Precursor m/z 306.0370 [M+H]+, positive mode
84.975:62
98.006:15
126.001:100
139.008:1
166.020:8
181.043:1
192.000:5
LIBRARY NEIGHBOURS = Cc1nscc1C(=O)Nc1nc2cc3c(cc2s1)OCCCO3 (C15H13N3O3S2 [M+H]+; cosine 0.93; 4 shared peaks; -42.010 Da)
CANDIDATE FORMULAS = C13H11N3O2S2 (+1.5 ppm), C11H13FNO4PS (+3.4 ppm), C7H14Cl2FN5OS (+5.6 ppm), C11H2F3N7O (+8.0 ppm), C9H17ClFNO3S2 (-8.3 ppm); 67 CHNOPSFCl formulas within 10 ppm
FORMULA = C13H11N3O2S2
FRAGMENTS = 192.000 C8H4N2O2S+, 166.020 C7H6N2OS+, 126.001 C5H4NOS+, 98.006 C4H4NS+
NAME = N-(4-methoxy-1,3-benzothiazol-2-yl)-3-methyl-1,2-thiazole-4-carboxamide
SMILES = COc1cccc2sc(NC(=O)c3csnc3C)nc12
INSTRUMENT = Bruker timsTOF Pro 2
COLLISION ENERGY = 60 eV
CCS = 167.9
